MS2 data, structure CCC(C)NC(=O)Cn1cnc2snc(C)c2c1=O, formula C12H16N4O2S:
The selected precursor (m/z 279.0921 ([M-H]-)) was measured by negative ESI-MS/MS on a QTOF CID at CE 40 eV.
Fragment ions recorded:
**> 30 %** 166.0080, 180.0239
**5–30 %** 98.0070, 111.0022, 111.9857, 138.9973
**≤ 5 %** 125.0176, 152.0284
CCS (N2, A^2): 161.6
